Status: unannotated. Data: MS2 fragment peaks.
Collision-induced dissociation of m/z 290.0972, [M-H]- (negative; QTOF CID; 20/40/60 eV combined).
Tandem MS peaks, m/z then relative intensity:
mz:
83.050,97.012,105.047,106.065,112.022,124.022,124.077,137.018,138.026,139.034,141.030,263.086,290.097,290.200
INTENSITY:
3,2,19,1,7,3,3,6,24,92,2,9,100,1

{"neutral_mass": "291.1041", "precursor_ion": "C14H16N3O2S-", "fragments": "139.034 C6H7N2S-; 138.026 C6H6N2S-; 105.047 C6H5N2-", "formula": "C14H17N3O2S", "groups": "amide, thiazole", "smiles": "Cc1noc(C)c1CCC(=O)Nc1nc2c(s1)CCC2"}
